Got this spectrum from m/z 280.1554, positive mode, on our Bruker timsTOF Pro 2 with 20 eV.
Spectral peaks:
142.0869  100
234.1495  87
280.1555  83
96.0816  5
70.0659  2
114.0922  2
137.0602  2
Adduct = [M+H]+
Formula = C15H21NO4
Smiles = CCOc1ccccc1OCCN1CCCC1C(=O)O
Name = 1-[2-(2-ethoxyphenoxy)ethyl]pyrrolidine-2-carboxylic acid
